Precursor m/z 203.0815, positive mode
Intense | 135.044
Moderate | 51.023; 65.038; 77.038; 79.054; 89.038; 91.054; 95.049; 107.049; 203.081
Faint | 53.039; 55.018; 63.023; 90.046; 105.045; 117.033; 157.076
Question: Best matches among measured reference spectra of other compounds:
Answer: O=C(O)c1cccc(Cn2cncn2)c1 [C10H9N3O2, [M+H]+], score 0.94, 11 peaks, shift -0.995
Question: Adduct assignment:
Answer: [M+H]+
Question: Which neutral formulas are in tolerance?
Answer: C11H10N2O2 (0.0 ppm), C8H14ClF3 (+3.0 ppm), C6H11ClN6 (+4.2 ppm); 4 CHNOPSFCl formulas within 5 ppm
Question: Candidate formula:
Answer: C11H10N2O2
Question: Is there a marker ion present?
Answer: 91.054 = benzyl/tropylium; 77.038 = phenyl
Question: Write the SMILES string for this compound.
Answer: c1ccc(C(=O)O)cc1Cn1cccn1
Question: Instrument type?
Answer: Orbitrap ID-X, MSn scans merged into one pseudo-MS2
Question: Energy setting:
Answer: stepped or merged NCE 20/30/40/60
